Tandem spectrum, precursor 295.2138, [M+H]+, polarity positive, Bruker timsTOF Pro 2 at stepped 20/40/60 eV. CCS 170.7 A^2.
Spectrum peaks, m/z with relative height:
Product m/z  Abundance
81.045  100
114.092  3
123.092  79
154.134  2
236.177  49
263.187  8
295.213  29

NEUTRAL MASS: 294.2056
PRECURSOR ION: C15H27N4O2+
FRAGMENTS: 236.177 C13H22N3O+, 123.092 C7H11N2+, 81.045 C4H5N2+
FORMULA: C15H26N4O2
RDBE: 5
GROUPS: amide; methoxy; tertiary amine; pyrrolidine; pyrazole
NAME: 2-(methoxymethyl)-N-methyl-1-{[1-(propan-2-yl)-1H-pyrazol-3-yl]methyl}pyrrolidine-2-carboxamide
SMILES: CNC(=O)C1(COC)CCCN1Cc1ccn(C(C)C)n1
